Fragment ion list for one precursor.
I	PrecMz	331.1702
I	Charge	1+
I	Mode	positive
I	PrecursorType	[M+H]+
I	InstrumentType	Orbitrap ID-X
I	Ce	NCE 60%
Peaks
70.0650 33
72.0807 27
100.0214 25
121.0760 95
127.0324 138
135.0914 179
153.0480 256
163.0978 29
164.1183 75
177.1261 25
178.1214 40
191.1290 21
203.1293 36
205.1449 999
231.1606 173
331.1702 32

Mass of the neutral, [M+H]+ basis: 331.1702 - 1.0073 = 330.1629 Da
Mass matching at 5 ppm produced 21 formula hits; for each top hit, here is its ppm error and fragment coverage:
C16H22N6S +0.8 ppm, 100%
C15H24ClFN4O +2.0 ppm, 89%
C13H23FN6OS -2.7 ppm, 100%
C13H20F2N6O2 +4.1 ppm, 81%
C15H27ClN4S -4.8 ppm, 90%
Equal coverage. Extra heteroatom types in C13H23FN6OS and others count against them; C16H22N6S stands (+0.8 ppm, RDBE 9).
Annotated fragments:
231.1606 C13H19N4+, loss of C3H4N2S
205.1449 C11H17N4+, loss of C5H6N2S
203.1293 C11H15N4+, loss of C5H8N2S
178.1214 C9H14N4+, loss of C7H9N2S
164.1183 C9H14N3+, loss of C7H9N3S
153.0480 C7H9N2S+, loss of C9H14N4
127.0324 C5H7N2S+, loss of C11H16N4
70.0650 C4H8N+, loss of C12H15N5S; pyrrolinium (proline/pyrrolidine immonium)
Observed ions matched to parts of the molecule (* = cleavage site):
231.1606 *CCN(CC*)c1cc(N2CCCC2)nc(C)n1
164.1183 *c1cc(N2CCCC2)nc(C)n1
153.0480 *CCN(CC*)c1nccs1
70.0650 *N1CCCC1
Assigned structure Cc1nc(N2CCCC2)cc(N2CCN(c3nccs3)CC2)n1; molecular formula C16H22N6S.
